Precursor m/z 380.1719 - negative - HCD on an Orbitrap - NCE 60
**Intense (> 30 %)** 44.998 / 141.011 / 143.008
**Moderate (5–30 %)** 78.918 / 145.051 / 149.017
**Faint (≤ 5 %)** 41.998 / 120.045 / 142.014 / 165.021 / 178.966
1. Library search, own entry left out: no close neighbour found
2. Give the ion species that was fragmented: [M+HCOO]-
3. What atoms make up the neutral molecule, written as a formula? C19H21N5O
